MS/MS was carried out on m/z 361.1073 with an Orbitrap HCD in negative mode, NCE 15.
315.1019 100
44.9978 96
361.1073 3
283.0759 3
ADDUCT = [M+HCOO]-
NEUTRAL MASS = 316.1093
FORMULA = C13H20N2O5S
PRECURSOR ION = C14H21N2O7S-
SMILES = COC1(CNC(=O)c2ccoc2)CCN(S(C)(=O)=O)CC1
